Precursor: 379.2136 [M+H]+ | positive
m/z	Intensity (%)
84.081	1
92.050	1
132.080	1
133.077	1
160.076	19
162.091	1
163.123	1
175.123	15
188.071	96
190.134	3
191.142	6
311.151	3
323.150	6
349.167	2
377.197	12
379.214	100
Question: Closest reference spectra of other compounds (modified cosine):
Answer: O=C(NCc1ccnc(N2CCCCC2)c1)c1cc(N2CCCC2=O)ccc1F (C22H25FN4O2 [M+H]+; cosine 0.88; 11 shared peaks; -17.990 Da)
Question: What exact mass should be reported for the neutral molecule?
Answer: 378.2056
Question: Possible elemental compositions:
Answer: C22H26N4O2 (+2.0 ppm), C17H24F2N8 (-7.6 ppm), C20H25F3N4 (+8.4 ppm), C16H30F4O5 (+9.0 ppm); 52 CHNOPSFCl formulas within 10 ppm
Question: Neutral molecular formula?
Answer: C22H26N4O2
Question: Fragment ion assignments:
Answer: 323.150 C18H19N4O2+; 190.134 C11H16N3+; 188.071 C11H10NO2+; 175.123 C11H15N2+; 160.076 C10H10NO+
Question: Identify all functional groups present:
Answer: amide, lactam, benzene ring, pyridine, piperidine
Question: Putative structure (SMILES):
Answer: O=C(NCc1ccnc(N2CCCCC2)c1)c1cccc(N2CCCC2=O)c1
Question: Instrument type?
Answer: Bruker timsTOF Pro 2
Question: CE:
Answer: 40 eV
Question: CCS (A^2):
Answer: 196.5
